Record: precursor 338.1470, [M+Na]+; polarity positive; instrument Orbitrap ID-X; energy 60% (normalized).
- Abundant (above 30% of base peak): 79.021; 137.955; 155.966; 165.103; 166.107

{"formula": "C17H21N3O3", "smiles": "COC1(C(=O)Nc2cc(C)n(-c3ccccc3)n2)CCOCC1"}
